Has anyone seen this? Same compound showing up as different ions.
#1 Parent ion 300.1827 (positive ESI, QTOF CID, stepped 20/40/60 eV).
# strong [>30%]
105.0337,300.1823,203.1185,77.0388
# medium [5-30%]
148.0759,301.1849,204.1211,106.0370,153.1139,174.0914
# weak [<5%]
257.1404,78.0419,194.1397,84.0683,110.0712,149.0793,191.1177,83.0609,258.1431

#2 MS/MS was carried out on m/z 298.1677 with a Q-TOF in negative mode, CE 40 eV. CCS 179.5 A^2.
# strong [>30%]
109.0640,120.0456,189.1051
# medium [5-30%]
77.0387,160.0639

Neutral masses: 299.1754 from 300.1827 as [M+H]+, 299.1750 from 298.1677 as [M-H]-.
1. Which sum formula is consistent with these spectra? C16H21N5O
2. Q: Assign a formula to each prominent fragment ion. from the [M-H]- precursor, 189.1051 C11H13N2O-; 120.0456 C7H6NO-; 77.0387 C6H5-
3. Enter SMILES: CCc1nc(CN2CCN(C(=O)c3ccccc3)CC2)n[nH]1
4. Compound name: 1-benzoyl-4-[(5-ethyl-1H-1,2,4-triazol-3-yl)methyl]piperazine
